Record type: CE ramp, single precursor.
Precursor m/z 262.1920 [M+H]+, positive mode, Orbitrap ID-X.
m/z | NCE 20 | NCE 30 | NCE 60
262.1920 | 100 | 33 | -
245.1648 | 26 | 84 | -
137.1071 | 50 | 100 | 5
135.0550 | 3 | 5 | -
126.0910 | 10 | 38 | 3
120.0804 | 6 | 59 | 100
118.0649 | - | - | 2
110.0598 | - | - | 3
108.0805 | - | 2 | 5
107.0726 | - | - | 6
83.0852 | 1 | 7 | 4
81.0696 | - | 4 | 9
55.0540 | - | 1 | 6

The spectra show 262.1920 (C15H24N3O+) as the strongest signal at low energy, with 120.0804 (C8H10N+) taking its place at high energy.
FRAGMENTS	245.1648 C15H21N2O+; 137.1071 C8H13N2+; 126.0910 C7H12NO+; 120.0804 C8H10N+
FORMULA	C15H23N3O
SMILES	C1CC(C(=O)NCCc2cnccc2C)CCC1N
